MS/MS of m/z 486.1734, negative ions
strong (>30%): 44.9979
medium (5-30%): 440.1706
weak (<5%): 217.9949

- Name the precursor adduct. [M+HCOO]-
- Which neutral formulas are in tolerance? C20H31N3O4S2 (-0.9 ppm), C18H31ClF2N3O3P (-1.7 ppm), C20H23N7O5 (-2.0 ppm); 85 CHNOPSFCl formulas within 5 ppm
- Formula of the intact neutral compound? C20H31N3O4S2
- Unsaturation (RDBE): 7
- Output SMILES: CC1CCC(NC(=O)C2CCN(S(=O)(=O)c3cc(C(=O)N(C)C)cs3)CC2)CC1
- What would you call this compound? 1-{[4-(DIMETHYLCARBAMOYL)THIOPHEN-2-YL]SULFONYL}-N-(4-METHYLCYCLOHEXYL)PIPERIDINE-4-CARBOXAMIDE
- Instrument: Orbitrap ID-X
- Collision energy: NCE 20%
